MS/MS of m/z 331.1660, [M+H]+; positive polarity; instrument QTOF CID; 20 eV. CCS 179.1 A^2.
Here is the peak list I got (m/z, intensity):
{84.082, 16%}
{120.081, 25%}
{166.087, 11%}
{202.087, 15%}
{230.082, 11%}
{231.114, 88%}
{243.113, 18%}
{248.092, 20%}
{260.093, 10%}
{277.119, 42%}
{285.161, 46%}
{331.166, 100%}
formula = C18H22N2O4
smiles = O=C(NC(Cc1ccccc1)C(=O)O)C1CC(=O)N(CC2CC2)C1
